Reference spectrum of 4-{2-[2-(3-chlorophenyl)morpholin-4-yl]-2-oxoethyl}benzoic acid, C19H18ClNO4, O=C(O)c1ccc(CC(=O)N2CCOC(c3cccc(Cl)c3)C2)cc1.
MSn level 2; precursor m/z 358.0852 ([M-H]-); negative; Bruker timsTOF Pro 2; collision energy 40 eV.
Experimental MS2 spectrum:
strong (>30%): 91.056 [C7H7-] 117.035 [C8H5O-] 153.012 [C8H6ClO-]
medium (5-30%): 166.043 [C9H9ClN-]
weak (<5%): 196.057
